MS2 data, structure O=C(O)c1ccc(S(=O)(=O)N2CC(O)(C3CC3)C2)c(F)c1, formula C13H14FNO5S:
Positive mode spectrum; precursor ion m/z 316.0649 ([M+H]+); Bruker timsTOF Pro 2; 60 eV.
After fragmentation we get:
mass/charge;Rel. Int.;Annotation
67.054;3;C5H7+
73.008;4;
77.039;4;C6H5+
80.050;13;C5H6N+
83.030;100;
92.050;3;
93.014;4;C6H2F+
93.058;3;C6H7N+
94.066;37;
99.025;10;
103.002;3;
127.019;11;
130.996;4;C5H4FOS+
139.020;5;C7H4FO2+
158.991;2;C6H4FO2S+
